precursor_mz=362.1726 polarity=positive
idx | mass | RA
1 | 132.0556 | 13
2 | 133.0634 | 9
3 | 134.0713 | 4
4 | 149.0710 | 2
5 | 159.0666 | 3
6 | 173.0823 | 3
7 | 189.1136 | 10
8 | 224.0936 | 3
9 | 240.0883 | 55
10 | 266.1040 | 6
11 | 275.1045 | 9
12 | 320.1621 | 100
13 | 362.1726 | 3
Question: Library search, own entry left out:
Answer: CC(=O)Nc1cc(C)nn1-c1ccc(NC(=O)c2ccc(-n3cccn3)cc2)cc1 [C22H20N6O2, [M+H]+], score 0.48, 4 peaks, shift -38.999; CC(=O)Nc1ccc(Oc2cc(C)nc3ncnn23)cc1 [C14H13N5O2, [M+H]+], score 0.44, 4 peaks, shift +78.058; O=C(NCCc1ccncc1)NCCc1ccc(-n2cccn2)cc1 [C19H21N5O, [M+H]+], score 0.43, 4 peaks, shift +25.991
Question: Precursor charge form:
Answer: [M+H]+
Question: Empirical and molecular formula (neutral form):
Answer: C19H19N7O
Question: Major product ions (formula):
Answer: 320.1621 C17H18N7+; 240.0883 C12H10N5O+; 132.0556 C7H6N3+
Question: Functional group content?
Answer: lactam; benzene ring; imidazole; pyrazole
Question: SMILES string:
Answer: CCn1cc(C2CC(=O)Nc3c2c(C)nn3-c2nc3ccccc3[nH]2)cn1
Question: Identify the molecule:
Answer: 1-(1H-1,3-BENZODIAZOL-2-YL)-4-(1-ETHYL-1H-PYRAZOL-4-YL)-3-METHYL-1H,4H,5H,6H,7H-PYRAZOLO[3,4-B]PYRIDIN-6-ONE
Question: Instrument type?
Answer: Orbitrap ID-X
Question: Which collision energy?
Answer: NCE 45%
